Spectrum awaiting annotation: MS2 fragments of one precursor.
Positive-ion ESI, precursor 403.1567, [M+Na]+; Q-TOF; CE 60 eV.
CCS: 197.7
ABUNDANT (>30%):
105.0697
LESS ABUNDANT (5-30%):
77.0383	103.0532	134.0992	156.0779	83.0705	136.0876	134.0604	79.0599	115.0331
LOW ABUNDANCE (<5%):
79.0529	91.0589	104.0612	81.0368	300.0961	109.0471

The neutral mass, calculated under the [M+Na]+ assumption, is 403.1567 - 22.9892 = 380.1675 Da.
Accurate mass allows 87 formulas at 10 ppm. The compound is C21H24N4OS (+1.0 ppm, 12 rings plus double bonds).
Given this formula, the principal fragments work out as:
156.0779 C9H11NNa+, loss of C12H13N3OS
134.0604 C8H8NO+, loss of C13H16N3NaS
105.0697 C8H9+, loss of C13H15N4NaOS
104.0612 C8H8+, loss of C13H16N4NaOS
103.0532 C8H7+, loss of C13H17N4NaOS
77.0383 C6H5+, loss of C15H19N4NaOS; phenyl
Bond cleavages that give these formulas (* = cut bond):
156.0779 *N(c1ccccc1)C(C)C
134.0604 *CC(=O)N(*)c1ccccc1
105.0697 *C(C)c1ccccc1
104.0612 *C(C)c1ccccc1
The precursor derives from N-phenyl-2-{[4-(1-phenylethyl)-4H-1,2,4-triazol-3-yl]sulfanyl}-N-(propan-2-yl)acetamide (C21H24N4OS), SMILES CC(C)N(C(=O)CSc1nncn1C(C)c1ccccc1)c1ccccc1.
